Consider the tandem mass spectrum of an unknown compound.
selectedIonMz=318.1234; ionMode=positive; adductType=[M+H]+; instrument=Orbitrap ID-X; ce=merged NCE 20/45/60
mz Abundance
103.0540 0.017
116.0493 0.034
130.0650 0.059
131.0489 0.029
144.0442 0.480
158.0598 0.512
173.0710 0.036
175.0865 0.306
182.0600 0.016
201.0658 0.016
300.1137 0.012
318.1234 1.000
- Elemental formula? C19H15N3O2
- Report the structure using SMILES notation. O=C(NCc1ccc(-c2ccoc2)nc1)c1c[nH]c2ccccc12
